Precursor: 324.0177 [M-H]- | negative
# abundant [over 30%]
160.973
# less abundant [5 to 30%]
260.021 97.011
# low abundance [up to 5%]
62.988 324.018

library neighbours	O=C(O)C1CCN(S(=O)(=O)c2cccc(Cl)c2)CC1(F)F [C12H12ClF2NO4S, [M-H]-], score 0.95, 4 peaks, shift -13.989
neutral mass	325.0254
formula	C11H13F2NO4S2
groups	carboxylic acid; sulfonamide; piperidine; thiophene
smiles	Cc1ccsc1S(=O)(=O)N1CCC(C(=O)O)C(F)(F)C1
instrument	Orbitrap ID-X
collision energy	NCE 20
